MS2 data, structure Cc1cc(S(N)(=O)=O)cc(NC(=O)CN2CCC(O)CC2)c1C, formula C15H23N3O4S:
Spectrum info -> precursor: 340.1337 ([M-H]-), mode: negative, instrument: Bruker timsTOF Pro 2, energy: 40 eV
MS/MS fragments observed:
masses = np.array([340.132,322.123,222.044,199.055,183.036,135.093,119.073,79.982,78.973])
heights = np.array([49,64,22,1000,100,64,21,29,28])
label = ["C15H22N3O4S-","C15H20N3O3S-","","C8H11N2O2S-","C8H9NO2S-","","","H2NO2S-","HNO2S-"]
Ion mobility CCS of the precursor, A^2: 175.8
